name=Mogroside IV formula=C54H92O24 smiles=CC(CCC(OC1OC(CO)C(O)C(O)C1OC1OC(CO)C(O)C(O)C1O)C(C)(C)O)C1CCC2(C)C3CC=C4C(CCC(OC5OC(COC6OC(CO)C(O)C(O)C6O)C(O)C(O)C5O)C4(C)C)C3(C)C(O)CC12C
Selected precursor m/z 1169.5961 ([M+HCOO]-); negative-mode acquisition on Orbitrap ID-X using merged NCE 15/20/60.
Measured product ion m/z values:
strong (>30%): 71.0134 [C3H3O2-] 73.0290 [C3H5O2-] 85.0290 [C4H5O2-] 89.0240 [C3H5O3-] 101.0240 [C4H5O3-] 113.0240 [C5H5O3-] 1123.5844 [C54H91O24-]
medium (5-30%): 83.0134 [C4H3O2-] 87.0083 [C3H3O3-] 95.0134 [C5H3O2-] 99.0083 [C4H3O3-] 119.0344 [C4H7O4-] 125.0238 [C6H5O3-] 161.0455 [C6H9O5-]
